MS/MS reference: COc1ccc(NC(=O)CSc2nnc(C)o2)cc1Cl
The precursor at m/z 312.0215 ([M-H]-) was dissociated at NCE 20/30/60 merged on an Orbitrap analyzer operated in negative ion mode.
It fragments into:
238.038 100
114.996 72 C3H3N2OS-
57.975 47 CNS-
223.014 44
165.993 35
83.024 31 C3H3N2O-
41.998 21 CNO-
312.021 9 C12H11ClN3O3S-
181.016 9
72.986 8 CHN2S-
270.010 8 C10H9ClN3O2S-
98.035 5
99.019 2
